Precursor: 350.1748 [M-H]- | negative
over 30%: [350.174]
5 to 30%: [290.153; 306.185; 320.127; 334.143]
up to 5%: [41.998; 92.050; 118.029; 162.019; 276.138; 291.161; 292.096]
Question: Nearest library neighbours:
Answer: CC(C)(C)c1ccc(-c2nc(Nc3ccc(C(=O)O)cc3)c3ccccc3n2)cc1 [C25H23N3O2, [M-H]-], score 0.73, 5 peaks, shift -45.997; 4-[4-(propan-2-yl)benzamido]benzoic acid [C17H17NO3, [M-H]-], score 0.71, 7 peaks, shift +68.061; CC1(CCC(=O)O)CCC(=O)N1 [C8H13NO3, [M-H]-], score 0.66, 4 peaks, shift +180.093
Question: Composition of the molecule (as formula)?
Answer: C22H25NO3
Question: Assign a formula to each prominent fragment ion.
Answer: 334.143 C21H20NO3-; 306.185 C21H24NO-; 290.153 C20H20NO-
Question: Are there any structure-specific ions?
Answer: 41.998 = cyanate
Question: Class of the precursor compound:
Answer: Benzenoids > Benzene and substituted derivatives > Anilides
Question: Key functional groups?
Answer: carboxylic acid; amide; benzene ring
Question: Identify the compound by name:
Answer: 4-{[(5,5,8,8-Tetramethyl-5,6,7,8-tetrahydronaphthalen-2-yl)carbonyl]amino}benzoic acid
Question: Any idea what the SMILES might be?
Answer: CC1(C)CCC(C)(C)c2cc(C(=O)Nc3ccc(C(=O)O)cc3)ccc21
Question: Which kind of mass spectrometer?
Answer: Orbitrap ID-X
Question: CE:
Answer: NCE 20/60 merged
